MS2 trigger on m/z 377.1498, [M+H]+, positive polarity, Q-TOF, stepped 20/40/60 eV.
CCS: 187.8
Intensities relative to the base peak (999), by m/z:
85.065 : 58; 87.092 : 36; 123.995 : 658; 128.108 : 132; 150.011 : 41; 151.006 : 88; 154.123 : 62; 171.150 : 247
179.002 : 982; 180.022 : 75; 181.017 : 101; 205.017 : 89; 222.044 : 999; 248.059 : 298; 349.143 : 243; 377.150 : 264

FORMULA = C17H21ClN6O2
SMILES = O=C(c1cc(Cl)ccc1-n1cnnn1)N1CCN(CC2CCCO2)CC1
